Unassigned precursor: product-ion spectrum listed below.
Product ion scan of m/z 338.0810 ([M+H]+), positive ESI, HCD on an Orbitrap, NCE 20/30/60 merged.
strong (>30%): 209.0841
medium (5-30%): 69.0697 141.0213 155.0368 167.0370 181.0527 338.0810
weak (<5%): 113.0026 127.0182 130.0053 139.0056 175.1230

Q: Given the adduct [M+H]+, what is the neutral mass? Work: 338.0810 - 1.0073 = 337.0737 Da.
Elemental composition C16H17Cl2N3O (-3.4 ppm, RDBE 9), picked from 49 formulas within 5 ppm.
Interpreting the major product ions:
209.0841 C11H14ClN2+, loss of C5H4ClNO
181.0527 C9H10ClN2+, loss of C7H8ClNO
155.0368 C7H8ClN2+, loss of C9H10ClNO
141.0213 C6H6ClN2+, loss of C10H12ClNO
69.0697 C5H9+, loss of C11H9Cl2N3O
The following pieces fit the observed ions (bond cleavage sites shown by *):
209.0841 *CC1CCN(c2ccncc2Cl)CC1
181.0527 *CCN(CC*)c1ccncc1Cl
The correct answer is 3-chloro-4-(4-{[(3-chloropyridin-4-yl)oxy]methyl}piperidin-1-yl)pyridine, C16H17Cl2N3O, SMILES Clc1cnccc1OCC1CCN(c2ccncc2Cl)CC1.
